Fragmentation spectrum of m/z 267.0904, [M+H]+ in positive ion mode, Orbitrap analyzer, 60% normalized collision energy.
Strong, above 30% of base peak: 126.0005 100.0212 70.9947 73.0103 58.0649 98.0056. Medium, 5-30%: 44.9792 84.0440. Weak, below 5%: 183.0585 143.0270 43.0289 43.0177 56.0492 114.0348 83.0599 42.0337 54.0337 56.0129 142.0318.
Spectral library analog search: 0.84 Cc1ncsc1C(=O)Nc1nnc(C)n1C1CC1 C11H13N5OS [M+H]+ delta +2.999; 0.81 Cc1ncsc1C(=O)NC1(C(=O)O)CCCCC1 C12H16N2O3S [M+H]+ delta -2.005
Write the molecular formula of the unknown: C11H14N4O2S
Translate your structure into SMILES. Cc1nc(C(C)(C)NC(=O)c2scnc2C)no1
